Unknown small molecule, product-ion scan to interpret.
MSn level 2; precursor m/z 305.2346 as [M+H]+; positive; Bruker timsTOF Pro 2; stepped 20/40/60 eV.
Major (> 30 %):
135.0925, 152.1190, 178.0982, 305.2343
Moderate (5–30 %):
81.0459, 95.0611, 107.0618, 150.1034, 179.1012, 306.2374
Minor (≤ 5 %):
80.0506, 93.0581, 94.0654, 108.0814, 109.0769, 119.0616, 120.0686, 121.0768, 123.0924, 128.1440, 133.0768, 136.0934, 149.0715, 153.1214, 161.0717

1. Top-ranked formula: C17H28N4O
2. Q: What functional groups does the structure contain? urea; piperidine; pyrazole
3. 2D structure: CC1CCCCC1CNC(=O)N1CCC(c2ccn[nH]2)CC1
